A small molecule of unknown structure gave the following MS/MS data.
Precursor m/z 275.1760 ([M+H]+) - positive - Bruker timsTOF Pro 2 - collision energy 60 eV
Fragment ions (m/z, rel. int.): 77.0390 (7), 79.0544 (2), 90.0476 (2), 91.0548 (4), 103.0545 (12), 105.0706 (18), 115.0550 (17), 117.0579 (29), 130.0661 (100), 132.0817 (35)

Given [M+H]+, one obtains M = 275.1760 - 1.0073 = 274.1687 Da.
Entry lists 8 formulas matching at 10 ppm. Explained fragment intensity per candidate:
C9H22N8S -0.3 ppm, 14%
C16H22N2O2 +2.2 ppm, 99%
C14H27O3P -3.9 ppm, 1%
C11H23ClN6 +5.3 ppm, 1%
C9H19FN8O +7.8 ppm, 27%
C16H22N2O2 was retained as the molecular formula: +2.2 ppm, RDBE 7, best fragment agreement.
So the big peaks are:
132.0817 C9H10N+, loss of C7H13NO2
130.0661 C9H8N+, loss of C7H15NO2
117.0579 C8H7N+, loss of C8H16NO2
115.0550 C9H7+, loss of C7H16N2O2
105.0706 C8H9+, loss of C8H14N2O2
The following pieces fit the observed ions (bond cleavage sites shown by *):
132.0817 *C1Cc2ccccc2CN1
130.0661 *C1Cc2ccccc2CN1
117.0579 *Cc1ccccc1CN*
105.0706 *Cc1ccccc1C*
Assigned: N-methyl-N-(oxan-4-yl)-1,2,3,4-tetrahydroisoquinoline-3-carboxamide / C16H22N2O2 / N1Cc2ccccc2CC1C(=O)N(C)C1CCOCC1
